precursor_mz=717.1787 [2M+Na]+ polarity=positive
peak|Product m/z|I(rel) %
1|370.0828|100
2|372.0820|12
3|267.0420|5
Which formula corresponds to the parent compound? C16H17N3O4S. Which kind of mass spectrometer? Bruker timsTOF Pro 2. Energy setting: 20/40/60 eV combined. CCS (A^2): 249.7.
